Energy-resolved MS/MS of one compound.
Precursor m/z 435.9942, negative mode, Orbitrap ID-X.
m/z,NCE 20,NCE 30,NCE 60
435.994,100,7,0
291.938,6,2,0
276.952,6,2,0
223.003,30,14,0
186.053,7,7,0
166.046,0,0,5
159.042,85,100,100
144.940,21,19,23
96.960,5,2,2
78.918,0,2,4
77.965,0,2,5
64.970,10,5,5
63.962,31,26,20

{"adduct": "[M-H]-", "formula": "C15H15BrF3N3O2S", "smiles": "O=S(=O)(Cc1ccc(C(F)(F)F)cc1)N1CC(Cn2cc(Br)cn2)C1"}
